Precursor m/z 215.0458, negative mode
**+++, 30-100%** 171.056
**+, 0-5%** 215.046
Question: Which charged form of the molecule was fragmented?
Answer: [M-H]-
Question: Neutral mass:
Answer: 216.0535
Question: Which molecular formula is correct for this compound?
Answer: C11H8N2O3
Question: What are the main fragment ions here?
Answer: 171.056 C10H7N2O-
Question: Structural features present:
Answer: carboxylic acid, pyridine
Question: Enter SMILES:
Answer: O=C(O)c1ccc(-c2cccnc2)[nH]c1=O
Question: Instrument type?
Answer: Orbitrap ID-X
Question: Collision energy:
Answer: NCE 30%
